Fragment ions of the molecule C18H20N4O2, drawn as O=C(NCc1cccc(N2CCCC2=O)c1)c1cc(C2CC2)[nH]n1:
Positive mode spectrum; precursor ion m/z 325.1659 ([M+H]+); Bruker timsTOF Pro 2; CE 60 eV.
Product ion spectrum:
strong (>30%): 91.054 117.057 118.066 119.073 130.066 131.073 146.097 174.092
medium (5-30%): 77.039 79.054 90.046 103.055 105.070 128.062 129.070 144.081
Collision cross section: 178.7
